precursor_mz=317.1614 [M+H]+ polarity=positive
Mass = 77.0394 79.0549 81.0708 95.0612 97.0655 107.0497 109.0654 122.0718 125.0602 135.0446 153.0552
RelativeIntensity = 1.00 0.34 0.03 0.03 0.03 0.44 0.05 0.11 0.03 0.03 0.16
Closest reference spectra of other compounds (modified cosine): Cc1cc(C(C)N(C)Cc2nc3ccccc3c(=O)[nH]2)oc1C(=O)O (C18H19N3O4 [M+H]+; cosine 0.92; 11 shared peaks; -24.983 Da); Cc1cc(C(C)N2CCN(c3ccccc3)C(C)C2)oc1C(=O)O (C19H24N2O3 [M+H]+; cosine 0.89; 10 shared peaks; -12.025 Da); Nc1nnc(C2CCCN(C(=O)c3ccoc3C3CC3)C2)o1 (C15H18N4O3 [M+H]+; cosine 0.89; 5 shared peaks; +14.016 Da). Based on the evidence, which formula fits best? C16H20N4O3. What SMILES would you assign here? Cc1cc(C(C)N2CCN(c3cnccn3)CC2)oc1C(=O)O. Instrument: Bruker timsTOF Pro 2. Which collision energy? 60 eV. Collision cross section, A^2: 173.1.
